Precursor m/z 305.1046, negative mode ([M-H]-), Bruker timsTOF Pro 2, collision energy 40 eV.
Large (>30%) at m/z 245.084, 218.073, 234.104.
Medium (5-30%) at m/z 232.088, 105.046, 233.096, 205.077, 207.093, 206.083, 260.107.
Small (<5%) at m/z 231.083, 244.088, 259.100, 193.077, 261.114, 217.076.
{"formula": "C17H14N4O2", "smiles": "c1nn(C)cc1C=Cc1nc(-c2ccccc2)ncc1C(=O)O"}
